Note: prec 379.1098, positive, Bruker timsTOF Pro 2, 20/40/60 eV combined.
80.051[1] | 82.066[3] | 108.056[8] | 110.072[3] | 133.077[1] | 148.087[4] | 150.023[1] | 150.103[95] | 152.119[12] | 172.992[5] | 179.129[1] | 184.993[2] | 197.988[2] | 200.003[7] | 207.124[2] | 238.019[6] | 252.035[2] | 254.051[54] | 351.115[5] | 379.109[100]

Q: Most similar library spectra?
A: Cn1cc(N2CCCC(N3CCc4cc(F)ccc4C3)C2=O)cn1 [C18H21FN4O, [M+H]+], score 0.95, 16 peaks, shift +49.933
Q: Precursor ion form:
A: [M+H]+
Q: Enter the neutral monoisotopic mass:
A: 378.1014
Q: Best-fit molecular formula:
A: C18H20Cl2N4O
Q: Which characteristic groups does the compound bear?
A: lactam, tertiary amine, benzene ring, pyrazole, aryl chloride
Q: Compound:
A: 3-(6,8-dichloro-1,2,3,4-tetrahydroisoquinolin-2-yl)-1-(1-methyl-1H-pyrazol-4-yl)piperidin-2-one
Q: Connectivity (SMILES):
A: Cn1cc(N2CCCC(N3CCc4cc(Cl)cc(Cl)c4C3)C2=O)cn1
